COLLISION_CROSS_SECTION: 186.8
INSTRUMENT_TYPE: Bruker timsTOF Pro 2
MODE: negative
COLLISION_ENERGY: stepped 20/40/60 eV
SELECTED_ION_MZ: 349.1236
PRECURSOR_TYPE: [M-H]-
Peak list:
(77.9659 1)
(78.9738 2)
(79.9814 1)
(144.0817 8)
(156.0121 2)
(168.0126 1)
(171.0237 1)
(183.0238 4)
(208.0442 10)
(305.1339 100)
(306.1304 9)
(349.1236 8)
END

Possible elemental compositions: C13H25ClF2O6 (+0.3 ppm), C9H24ClFN6O3S (+1.6 ppm), C17H22N2O4S (+2.4 ppm), C10H16F6N6O (+5.4 ppm), C21H14N6 (+8.2 ppm); 82 CHNOPSFCl formulas within 10 ppm. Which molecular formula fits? C17H22N2O4S. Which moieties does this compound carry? carboxylic acid; aniline nitrogen; sulfonamide; benzene ring; piperidine. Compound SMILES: NS(=O)(=O)c1ccc(N2CCCC3(CC=CCC3)C2)c(C(=O)O)c1. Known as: 2-{2-azaspiro[5.5]undec-8-en-2-yl}-5-sulfamoylbenzoic acid.
